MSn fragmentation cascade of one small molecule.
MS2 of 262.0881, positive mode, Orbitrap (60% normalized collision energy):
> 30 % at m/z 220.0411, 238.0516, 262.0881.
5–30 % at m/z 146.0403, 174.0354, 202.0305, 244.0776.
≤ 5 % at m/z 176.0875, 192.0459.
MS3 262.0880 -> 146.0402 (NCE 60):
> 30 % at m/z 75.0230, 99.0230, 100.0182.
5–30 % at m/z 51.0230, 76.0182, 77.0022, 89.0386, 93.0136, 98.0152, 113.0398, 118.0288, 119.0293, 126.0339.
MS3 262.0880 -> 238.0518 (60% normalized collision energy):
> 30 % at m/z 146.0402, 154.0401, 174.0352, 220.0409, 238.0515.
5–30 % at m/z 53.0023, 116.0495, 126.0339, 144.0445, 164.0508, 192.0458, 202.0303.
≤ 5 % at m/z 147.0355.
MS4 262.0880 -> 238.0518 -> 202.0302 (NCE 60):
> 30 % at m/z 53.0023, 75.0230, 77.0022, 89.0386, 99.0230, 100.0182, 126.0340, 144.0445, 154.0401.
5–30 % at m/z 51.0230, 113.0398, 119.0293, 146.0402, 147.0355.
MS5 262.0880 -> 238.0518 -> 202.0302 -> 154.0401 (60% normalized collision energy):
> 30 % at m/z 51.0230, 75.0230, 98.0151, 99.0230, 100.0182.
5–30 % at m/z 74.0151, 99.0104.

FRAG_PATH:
C14H13FNO3+ -(C5H8O3)-> C9H5FN+
C14H13FNO3+ -(FH5)-> C14H8NO3+ -(H4O2)-> C14H4NO+
Ion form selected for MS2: [M+H]+. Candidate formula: C14H12FNO3. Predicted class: Organoheterocyclic compounds > Quinolines and derivatives > Quinoline carboxylic acids. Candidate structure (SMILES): CC1CCc2cc(F)cc3c(=O)c(C(=O)O)cn1c23. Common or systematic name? flumequine.
